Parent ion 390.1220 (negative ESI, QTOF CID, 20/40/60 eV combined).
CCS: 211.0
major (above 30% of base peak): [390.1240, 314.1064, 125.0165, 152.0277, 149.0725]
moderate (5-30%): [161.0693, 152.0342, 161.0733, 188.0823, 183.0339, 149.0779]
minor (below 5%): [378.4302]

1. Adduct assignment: [M-H]-
2. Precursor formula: C19H21ClN3O4-
3. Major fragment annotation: 314.1064 C17H17ClN3O-, 188.0823 C10H10N3O-, 152.0277 C8H7ClN-, 149.0725 C8H9N2O-, 125.0165 C7H6Cl-
4. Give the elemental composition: C19H22ClN3O4
5. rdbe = 10
6. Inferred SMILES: COC1(c2nc(C3CC3)no2)CCN(Cc2cccc(C(=O)O)c2Cl)CC1
